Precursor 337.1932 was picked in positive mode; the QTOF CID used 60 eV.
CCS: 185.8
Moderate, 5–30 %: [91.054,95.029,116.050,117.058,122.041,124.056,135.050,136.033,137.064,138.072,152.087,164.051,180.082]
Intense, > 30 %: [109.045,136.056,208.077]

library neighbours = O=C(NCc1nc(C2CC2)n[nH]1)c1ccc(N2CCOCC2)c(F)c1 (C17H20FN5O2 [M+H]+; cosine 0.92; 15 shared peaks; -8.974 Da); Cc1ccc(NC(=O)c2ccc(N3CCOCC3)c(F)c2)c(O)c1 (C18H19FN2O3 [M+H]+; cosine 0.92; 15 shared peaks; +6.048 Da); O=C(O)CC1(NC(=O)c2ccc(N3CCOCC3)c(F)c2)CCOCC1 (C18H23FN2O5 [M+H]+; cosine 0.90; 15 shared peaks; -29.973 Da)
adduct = [M+H]+
candidate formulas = C11H25FN8OS (+0.9 ppm), C18H25FN2O3 (+3.0 ppm), C13H26ClFN6O (+5.5 ppm), C11H28N8S2 (-5.7 ppm), C18H28ClF3 (+8.2 ppm); 33 CHNOPSFCl formulas within 10 ppm
formula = C18H25FN2O3
smiles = O=C(NC(CO)C1CCCC1)c1ccc(N2CCOCC2)c(F)c1
